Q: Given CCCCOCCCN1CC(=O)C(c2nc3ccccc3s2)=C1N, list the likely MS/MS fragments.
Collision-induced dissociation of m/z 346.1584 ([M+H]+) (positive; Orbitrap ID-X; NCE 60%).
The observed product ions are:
187.0326 100 C10H7N2S+
44.0495 90 C2H6N+
70.0650 42 C4H8N+
215.0276 39 C11H7N2OS+
160.0216 32 C9H6NS+
72.0807 29 C4H10N+
175.0326 26 C9H7N2S+
162.0373 20
137.0710 18 C7H9N2O+
57.0698 18 C4H9+
136.0216 14 C7H6NS+
58.0651 13 C3H8N+
189.0481 11 C10H9N2S+
231.0463 11
272.0854 10 C14H14N3OS+
59.0491 7 C3H7O+
148.0216 7
173.0170 7 C9H5N2S+
42.0339 7 C2H4N+
199.0325 6 C11H7N2S+
